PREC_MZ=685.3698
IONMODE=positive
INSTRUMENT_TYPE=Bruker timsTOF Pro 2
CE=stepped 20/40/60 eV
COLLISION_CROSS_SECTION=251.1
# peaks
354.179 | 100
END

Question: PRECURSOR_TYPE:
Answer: [2M+Na]+
Question: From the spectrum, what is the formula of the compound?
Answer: C18H25N3O3
Question: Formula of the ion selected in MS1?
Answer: C36H50N6NaO6+
Question: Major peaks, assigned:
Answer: 354.179 C18H25N3NaO3+
